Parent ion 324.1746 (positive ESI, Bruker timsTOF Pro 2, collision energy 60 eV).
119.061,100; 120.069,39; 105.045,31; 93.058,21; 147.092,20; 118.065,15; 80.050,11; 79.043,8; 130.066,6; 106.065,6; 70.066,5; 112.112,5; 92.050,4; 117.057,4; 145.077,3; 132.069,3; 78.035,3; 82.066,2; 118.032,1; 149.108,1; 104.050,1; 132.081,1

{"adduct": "[M+H]+", "formula": "C16H25N3O2S", "diagnostic_ions": "70.066 = pyrrolinium (proline/pyrrolidine immonium)", "groups": "sulfonamide, pyridine, piperidine, pyrrolidine", "smiles": "CCC1CCN(S(=O)(=O)N2CCCC2c2cccnc2)CC1"}
